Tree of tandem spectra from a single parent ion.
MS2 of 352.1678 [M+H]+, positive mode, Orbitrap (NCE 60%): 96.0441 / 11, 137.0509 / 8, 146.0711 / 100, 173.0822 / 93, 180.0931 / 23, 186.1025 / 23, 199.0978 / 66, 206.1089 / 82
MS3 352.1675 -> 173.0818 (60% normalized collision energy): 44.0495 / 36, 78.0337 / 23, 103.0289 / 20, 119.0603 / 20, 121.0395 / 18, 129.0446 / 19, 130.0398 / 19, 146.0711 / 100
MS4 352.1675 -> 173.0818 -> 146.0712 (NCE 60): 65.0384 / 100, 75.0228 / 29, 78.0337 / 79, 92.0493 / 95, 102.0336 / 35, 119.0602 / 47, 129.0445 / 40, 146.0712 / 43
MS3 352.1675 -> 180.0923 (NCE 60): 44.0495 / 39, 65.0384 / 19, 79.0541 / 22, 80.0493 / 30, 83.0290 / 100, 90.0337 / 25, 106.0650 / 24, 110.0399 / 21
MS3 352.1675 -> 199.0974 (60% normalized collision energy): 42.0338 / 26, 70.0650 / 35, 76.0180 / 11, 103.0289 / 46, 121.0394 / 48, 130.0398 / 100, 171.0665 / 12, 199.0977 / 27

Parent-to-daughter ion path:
C18H19FN7+ -(C9H10FN3)-> C9H9N4+ -(CHN)-> C8H8N3+
C18H19FN7+ -(C9H8N4)-> C9H11FN3+
C18H19FN7+ -(C7H8FN3)-> C11H11N4+
Q: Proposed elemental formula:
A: C18H18FN7
Q: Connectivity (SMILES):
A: Fc1c(C2CC2)ncnc1N1CCN(c2ncnc3cnccc23)CC1
